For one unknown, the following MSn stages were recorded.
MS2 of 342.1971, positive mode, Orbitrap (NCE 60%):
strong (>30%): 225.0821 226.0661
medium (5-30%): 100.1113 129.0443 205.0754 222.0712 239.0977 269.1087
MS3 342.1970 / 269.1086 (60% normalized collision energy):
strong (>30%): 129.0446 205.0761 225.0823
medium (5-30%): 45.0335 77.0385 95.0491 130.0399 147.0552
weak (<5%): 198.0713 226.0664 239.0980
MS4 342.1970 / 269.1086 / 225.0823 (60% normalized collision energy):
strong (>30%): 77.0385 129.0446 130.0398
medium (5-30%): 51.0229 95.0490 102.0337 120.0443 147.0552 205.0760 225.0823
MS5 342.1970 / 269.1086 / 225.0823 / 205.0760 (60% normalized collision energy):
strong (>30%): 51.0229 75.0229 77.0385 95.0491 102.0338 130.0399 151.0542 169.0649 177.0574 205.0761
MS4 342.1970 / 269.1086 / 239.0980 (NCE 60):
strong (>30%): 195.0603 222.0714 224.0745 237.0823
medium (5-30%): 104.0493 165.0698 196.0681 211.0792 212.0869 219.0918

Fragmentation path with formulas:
C20H25FN3O+, minus C4H11N gives C16H14FN2O+, minus C2H4O gives C14H10FN2+, minus FH gives C14H9N2+
C20H25FN3O+, minus C4H11N gives C16H14FN2O+, minus CH2O gives C15H12FN2+
ADDUCT	[M+H]+
FORMULA	C20H24FN3O
SMILES	CCN(CC)CCN1C(=O)c2ccccc2NC1c1cccc(F)c1
